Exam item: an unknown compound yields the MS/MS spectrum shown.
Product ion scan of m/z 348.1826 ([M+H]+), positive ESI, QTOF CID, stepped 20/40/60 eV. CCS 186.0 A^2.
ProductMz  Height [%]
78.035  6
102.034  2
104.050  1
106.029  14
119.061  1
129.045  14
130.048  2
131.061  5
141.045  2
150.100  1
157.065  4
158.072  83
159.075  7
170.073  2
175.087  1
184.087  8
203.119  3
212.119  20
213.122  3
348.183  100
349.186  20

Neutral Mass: 347.1746
Precursor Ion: C20H22N5O+
Formula: C20H21N5O
Rdbe: 13
Smiles: CN(C(=O)c1cccnc1)C1CCN(c2ncnc3ccccc23)CC1
